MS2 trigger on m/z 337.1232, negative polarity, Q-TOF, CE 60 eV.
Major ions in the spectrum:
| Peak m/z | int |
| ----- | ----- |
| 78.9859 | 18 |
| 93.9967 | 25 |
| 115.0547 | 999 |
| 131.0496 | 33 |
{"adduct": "[M-H]-", "candidate_formulas": "C16H22N2O4S (+1.3 ppm), C9H19FN8O3S (+5.9 ppm), C14H25ClFN2O2P (-6.3 ppm), C12H18N8O2S (+9.3 ppm); 65 CHNOPSFCl formulas within 10 ppm", "formula": "C16H22N2O4S", "precursor_ion": "C16H21N2O4S-", "fragments": "131.0496 C9H7O-; 115.0547 C9H7-", "smiles": "CS(=O)(=O)N1CCC(CNC(=O)C2(O)Cc3ccccc3C2)C1", "name": "2-hydroxy-N-[(1-methanesulfonylpyrrolidin-3-yl)methyl]-2,3-dihydro-1H-indene-2-carboxamide"}
